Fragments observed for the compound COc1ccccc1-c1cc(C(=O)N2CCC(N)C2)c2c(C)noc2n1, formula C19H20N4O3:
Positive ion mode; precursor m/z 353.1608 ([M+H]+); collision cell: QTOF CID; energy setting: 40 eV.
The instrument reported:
++, 5-30%: 78.0344 [C5H4N+], 106.0296, 182.0608, 211.0511 [C12H7N2O2+], 225.0657 [C13H9N2O2+], 226.0733 [C13H10N2O2+], 239.0819 [C14H11N2O2+], 251.0694, 253.0605 [C14H9N2O3+], 254.0674, 255.0752 [C14H11N2O3+], 268.0731 [C14H10N3O3+], 284.1024 [C15H14N3O3+], 296.1021 [C16H14N3O3+], 298.1186 [C16H16N3O3+]
+++, 30-100%: 269.0855, 278.0571 [C15H8N3O3+], 279.0638, 283.0959, 294.0873 [C16H12N3O3+]
Ion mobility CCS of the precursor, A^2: 185.6
